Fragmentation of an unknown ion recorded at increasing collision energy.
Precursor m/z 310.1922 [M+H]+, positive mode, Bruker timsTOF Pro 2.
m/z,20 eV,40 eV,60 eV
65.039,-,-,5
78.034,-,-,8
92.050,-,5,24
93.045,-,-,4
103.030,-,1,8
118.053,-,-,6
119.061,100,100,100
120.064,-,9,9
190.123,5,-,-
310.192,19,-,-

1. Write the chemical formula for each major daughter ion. 119.061 C7H7N2+, 92.050 C6H6N+
2. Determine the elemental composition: C19H23N3O
3. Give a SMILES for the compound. Cn1cc(CN2CCCC2(CO)Cc2ccccc2)cc1C#N
